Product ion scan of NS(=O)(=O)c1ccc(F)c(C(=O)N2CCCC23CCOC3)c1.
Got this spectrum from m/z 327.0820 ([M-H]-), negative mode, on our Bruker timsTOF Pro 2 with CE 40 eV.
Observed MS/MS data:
77.966	13
78.974	2
79.982	16
90.035	14
110.016	4
110.022	3
110.041	16
111.026	23
159.056	3
174.003	100
223.017	3
263.119	16
325.069	3
327.082	90
CCS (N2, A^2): 179.3
